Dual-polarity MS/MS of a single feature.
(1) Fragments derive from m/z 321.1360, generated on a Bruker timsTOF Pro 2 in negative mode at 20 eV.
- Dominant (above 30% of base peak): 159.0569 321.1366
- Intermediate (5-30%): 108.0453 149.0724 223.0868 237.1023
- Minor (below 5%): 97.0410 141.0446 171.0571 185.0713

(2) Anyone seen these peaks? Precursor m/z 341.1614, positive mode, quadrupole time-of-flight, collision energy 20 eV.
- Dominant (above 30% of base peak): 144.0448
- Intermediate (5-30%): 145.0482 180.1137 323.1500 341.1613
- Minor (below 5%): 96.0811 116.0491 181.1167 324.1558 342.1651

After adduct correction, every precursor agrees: 340.1538 from 321.1360 as [M-H-H2O]-; 340.1541 from 341.1614 as [M+H]+.
Formula: C18H20N4O3
Fragments: from the [M-H-H2O]- precursor, 237.1023 C15H13N2O-, 223.0868 C14H11N2O-, 159.0569 C9H7N2O-, 149.0724 C8H9N2O-, 108.0453 C6H6NO-
Smiles: Cc1noc(CC2(O)CCCN(C(=O)c3cccc4cc[nH]c34)C2)n1
